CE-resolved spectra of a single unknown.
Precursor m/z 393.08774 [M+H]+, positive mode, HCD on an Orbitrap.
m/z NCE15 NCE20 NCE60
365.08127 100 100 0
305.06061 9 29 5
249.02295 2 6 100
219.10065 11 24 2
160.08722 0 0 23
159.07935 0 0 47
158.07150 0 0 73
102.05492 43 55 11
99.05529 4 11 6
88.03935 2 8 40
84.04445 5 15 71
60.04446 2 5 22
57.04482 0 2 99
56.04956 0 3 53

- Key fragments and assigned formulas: 102.05492 C4H8NO2+, 88.03935 C3H6NO2+, 84.04445 C4H6NO+, 60.04446 C2H6NO+, 56.04956 C3H6N+
- Give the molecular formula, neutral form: C16H14ClFN6O3
- Ontology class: Tetrazoles
- Canonical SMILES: NC(CC(=O)O)Cn1nnc(-c2ccc(Oc3ncc(Cl)cc3F)cc2)n1
